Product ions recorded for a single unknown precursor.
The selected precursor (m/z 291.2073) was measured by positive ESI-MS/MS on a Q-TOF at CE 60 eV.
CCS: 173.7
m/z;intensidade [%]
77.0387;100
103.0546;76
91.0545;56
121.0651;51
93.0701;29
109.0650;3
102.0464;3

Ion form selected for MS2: [M+H]+. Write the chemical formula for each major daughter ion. 121.0651 C8H9O+, 103.0546 C8H7+, 93.0701 C7H9+, 91.0545 C7H7+, 77.0387 C6H5+. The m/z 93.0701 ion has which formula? C7H9+. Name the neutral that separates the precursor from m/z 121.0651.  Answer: C9H18N2O. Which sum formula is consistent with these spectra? C17H26N2O2. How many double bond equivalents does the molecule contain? 6. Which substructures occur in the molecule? urea; benzene ring. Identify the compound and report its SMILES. C(=O)(NCCc1cccc(OCCC)c1)NC1CC(C)C1.
